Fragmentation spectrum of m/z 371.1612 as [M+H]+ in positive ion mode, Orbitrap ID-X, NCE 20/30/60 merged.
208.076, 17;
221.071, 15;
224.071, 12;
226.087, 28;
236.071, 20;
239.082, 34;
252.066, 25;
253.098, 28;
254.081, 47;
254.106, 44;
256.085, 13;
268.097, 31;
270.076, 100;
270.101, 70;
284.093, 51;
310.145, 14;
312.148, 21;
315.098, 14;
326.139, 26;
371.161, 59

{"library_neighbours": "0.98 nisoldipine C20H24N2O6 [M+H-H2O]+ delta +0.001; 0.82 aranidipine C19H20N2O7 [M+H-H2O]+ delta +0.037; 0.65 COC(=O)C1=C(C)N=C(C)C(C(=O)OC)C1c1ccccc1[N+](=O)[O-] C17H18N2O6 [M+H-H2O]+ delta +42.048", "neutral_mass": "370.1529", "candidate_formulas": "C18H27O6P (-1.6 ppm), C20H22N2O5 (+2.8 ppm), C12H27ClN6O3S (-4.0 ppm); 43 CHNOPSFCl formulas within 5 ppm", "formula": "C20H22N2O5", "fragments": "284.093 C16H14NO4+, 270.101 C15H14N2O3+, 254.081 C15H12NO3+", "smiles": "O=C(OC)c1c(C)nc(C)c(C(=O)OCC(C)C)c1-c1ccccc1N=O", "name": "Dehydronitrosonisoldipine"}
